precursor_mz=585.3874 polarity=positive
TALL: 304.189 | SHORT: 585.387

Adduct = [2M+Na]+
Formula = C16H27NO3
Precursor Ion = C32H54N2NaO6+
Fragments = 304.189 C16H27NNaO3+
Instrument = Bruker timsTOF Pro 2
Collision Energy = 20 eV
Ccs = 242.8
